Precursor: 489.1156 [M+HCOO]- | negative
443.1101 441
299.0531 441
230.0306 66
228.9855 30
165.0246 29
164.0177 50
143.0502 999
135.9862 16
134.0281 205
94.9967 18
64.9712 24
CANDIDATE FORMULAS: C22H24N2O4S2 (-0.8 ppm), C13H18FN10O5P (-2.1 ppm), C26H20O7 (-7.9 ppm), C20H20F4N2O3S (+9.7 ppm); 303 CHNOPSFCl formulas within 10 ppm
FORMULA: C22H24N2O4S2
FRAGMENTS: 443.1101 C22H23N2O4S2-, 299.0531 C12H15N2O3S2-, 143.0502 C10H7O-
SMILES: O=C(Cc1ccc(S(=O)(=O)N2CCCC2)s1)NCCOc1ccc2ccccc2c1
INSTRUMENT: Bruker timsTOF Pro 2
COLLISION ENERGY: stepped 20/40/60 eV
CCS: 209.6
